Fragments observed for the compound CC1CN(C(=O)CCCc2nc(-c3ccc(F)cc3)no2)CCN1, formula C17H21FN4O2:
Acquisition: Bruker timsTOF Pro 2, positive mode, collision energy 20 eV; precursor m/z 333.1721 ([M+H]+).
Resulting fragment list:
101.1077 (160, C5H13N2+), 137.0522 (21, C7H6FN2+), 140.0714 (33), 169.1344 (150, C9H17N2O+), 191.0624 (94, C10H8FN2O+), 197.1290 (548), 205.0784 (104, C11H10FN2O+), 233.0731 (439, C12H10FN2O2+), 276.1148 (47, C14H15FN3O2+), 316.1464 (49, C17H19FN3O2+), 333.1727 (999, C17H22FN4O2+)
Ion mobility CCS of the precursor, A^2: 177.8
